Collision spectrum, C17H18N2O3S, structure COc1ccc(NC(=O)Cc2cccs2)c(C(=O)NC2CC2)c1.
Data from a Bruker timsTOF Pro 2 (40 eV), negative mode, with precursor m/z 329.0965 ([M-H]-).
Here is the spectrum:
above 30% of base peak: 161.036 [C8H5N2O2-]; 190.075 [C10H10N2O2-] | 5-30%: 107.038; 122.991 [C6H3OS-]; 174.055 [C10H8NO2-]; 189.067 [C10H9N2O2-]; 205.098 [C11H13N2O2-]; 216.054 [C11H8N2O3-] | below 5%: 118.030 [C7H4NO-]; 172.063 [C10H8N2O-]; 217.061 [C11H9N2O3-]
CCS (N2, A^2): 181.5
